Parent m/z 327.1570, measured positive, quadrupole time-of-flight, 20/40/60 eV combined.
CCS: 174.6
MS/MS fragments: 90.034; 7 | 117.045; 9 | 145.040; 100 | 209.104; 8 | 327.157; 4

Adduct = [M+H]+
Formula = C16H18N6O2
Smiles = COC1CN(C(=O)c2cnn3ccccc23)CC1c1cn(C)nn1
